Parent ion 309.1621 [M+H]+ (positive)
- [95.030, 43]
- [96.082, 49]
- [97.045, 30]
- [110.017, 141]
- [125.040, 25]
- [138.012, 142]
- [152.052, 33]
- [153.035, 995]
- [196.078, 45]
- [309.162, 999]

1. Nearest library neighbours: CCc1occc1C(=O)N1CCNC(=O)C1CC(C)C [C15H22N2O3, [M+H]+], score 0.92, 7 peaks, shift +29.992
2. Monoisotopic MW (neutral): 308.1536
3. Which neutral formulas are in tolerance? C13H22F2N2O4 (+0.2 ppm), C16H21FN2O3 (+3.9 ppm), C24H20 (-5.4 ppm); 29 CHNOPSFCl formulas within 10 ppm
4. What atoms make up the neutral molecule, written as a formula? C16H21FN2O3
5. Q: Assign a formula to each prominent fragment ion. 196.078 C10H11FNO2+; 153.035 C8H6FO2+; 138.012 C7H3FO2+; 110.017 C6H3FO+; 96.082 C6H10N+
6. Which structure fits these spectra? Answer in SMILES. c1cc(F)c(C(=O)N2CCOC3CCN(C)CC32)c(OC)c1
7. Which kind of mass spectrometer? Bruker timsTOF Pro 2
8. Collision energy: 20/40/60 eV combined
9. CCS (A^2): 173.4
